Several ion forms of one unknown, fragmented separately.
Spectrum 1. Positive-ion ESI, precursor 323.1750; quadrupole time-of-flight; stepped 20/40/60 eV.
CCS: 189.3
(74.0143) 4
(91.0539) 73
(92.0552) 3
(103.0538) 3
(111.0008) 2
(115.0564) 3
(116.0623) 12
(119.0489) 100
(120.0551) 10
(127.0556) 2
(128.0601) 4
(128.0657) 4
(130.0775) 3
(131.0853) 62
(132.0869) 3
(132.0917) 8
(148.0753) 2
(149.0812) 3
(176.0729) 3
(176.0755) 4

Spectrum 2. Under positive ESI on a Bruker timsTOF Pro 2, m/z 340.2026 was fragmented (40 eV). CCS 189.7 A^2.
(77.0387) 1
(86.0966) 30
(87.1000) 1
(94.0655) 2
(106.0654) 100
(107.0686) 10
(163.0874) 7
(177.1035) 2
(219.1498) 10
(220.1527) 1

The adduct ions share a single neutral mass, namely 322.1677 from 323.1750 as [M+H]+, 322.1688 from 340.2026 as [M+NH4]+.
{"formula": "C20H22N2O2", "fragments": "from the [M+NH4]+ precursor, 163.0874 C9H11N2O+, 106.0654 C7H8N+", "smiles": "Cc1ccccc1C(=O)NCC(=O)NCc1ccc(C2CC2)cc1", "name": "N-[(4-cyclopropylphenyl)methyl]-2-[(2-methylphenyl)formamido]acetamide"}
